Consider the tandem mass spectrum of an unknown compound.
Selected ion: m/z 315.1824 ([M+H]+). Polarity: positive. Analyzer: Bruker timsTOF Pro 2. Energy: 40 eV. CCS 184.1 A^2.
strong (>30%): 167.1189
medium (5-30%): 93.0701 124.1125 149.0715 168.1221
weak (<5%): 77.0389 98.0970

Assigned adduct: [M+H]+. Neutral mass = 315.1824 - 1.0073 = 314.1751 Da.
27 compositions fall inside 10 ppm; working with C17H22N4O2 (+2.7 ppm; RDBE 9).
So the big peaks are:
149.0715 C8H9N2O+, loss of C9H14N2O
124.1125 C8H14N+, loss of C9H9N3O2
93.0701 C7H9+, loss of C10H14N4O2
Substructures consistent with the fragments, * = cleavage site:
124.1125 *C1CC2CCC(C1)N2C
The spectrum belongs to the C17H22N4O2 compound COc1ccc(-c2nnc(NC3CC4CCC(C3)N4C)o2)cc1.
Because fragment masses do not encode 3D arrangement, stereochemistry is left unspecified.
